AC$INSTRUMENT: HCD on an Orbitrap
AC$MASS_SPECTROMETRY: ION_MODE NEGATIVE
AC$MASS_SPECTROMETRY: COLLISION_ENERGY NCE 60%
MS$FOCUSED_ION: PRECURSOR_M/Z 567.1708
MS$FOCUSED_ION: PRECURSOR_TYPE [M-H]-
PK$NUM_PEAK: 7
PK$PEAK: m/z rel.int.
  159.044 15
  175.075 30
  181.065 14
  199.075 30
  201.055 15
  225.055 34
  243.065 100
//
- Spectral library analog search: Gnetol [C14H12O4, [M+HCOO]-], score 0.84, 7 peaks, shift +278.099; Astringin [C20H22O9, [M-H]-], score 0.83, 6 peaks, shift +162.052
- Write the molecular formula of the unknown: C26H32O14
- Which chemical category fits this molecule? Stilbenes / Stilbene glycosides
- What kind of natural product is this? Shikimates and Phenylpropanoids; Stilbenoids
- Give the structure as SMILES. OCC1OC(Oc2cc(O)cc(C=Cc3ccc(OC4OC(CO)C(O)C(O)C4O)cc3O)c2)C(O)C(O)C1O
- Common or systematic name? Mulberroside A
- Which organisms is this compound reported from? Morus alba, Morus nigra, Morus lhou
